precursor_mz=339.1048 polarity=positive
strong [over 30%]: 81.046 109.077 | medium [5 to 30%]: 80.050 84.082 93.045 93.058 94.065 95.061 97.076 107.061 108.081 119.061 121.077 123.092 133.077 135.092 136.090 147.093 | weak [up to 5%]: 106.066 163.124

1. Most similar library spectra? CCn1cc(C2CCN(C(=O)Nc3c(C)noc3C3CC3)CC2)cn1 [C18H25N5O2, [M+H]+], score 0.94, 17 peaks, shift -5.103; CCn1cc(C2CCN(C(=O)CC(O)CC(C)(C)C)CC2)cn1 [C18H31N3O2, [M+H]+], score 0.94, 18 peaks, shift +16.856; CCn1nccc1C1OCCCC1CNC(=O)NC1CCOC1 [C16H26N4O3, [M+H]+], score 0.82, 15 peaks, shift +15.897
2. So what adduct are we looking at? [M+H]+
3. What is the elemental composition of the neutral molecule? C15H19ClN4OS
4. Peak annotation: 135.092 C8H11N2+, 109.077 C6H9N2+, 81.046 C4H5N2+
5. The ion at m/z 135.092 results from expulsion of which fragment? C7H9ClN2OS
6. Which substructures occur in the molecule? urea, piperidine, thiophene, pyrazole, aryl chloride
7. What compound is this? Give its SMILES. CCn1cc(C2CCN(C(=O)Nc3ccsc3Cl)CC2)cn1
8. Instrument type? Bruker timsTOF Pro 2
9. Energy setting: 60 eV
10. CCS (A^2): 168.9
